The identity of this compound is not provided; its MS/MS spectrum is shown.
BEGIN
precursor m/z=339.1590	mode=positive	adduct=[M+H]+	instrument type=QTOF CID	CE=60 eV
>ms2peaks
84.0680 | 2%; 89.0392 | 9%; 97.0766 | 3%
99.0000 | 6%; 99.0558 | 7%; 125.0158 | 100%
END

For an [M+H]+ ion, the uncharged species has mass 339.1590 - 1.0073 = 338.1517 Da.
Of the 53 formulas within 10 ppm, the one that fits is C16H23ClN4O2 (+2.3 ppm, RDBE 7).
Observed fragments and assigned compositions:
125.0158 C7H6Cl+, loss of C9H18N4O2; chlorobenzyl
99.0558 C4H7N2O+, loss of C12H17ClN2O
97.0766 C5H9N2+, loss of C11H15ClN2O2
89.0392 C7H5+, loss of C9H19ClN4O2
We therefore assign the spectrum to C(=O)(CCN1CCN(Cc2ccccc2Cl)CC1)NC(=O)NC, a compound of formula C16H23ClN4O2.
